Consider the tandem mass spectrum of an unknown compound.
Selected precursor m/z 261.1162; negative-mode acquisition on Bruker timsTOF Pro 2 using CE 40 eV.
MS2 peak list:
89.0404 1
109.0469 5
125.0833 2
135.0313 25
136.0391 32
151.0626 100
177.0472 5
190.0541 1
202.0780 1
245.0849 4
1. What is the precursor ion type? [M-H]-
2. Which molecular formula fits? C13H15FN4O
3. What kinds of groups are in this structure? amide, benzene ring, aryl fluoride
4. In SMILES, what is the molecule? Cc1ccc(F)cc1C(=O)Nc1nnc(C(C)C)[nH]1
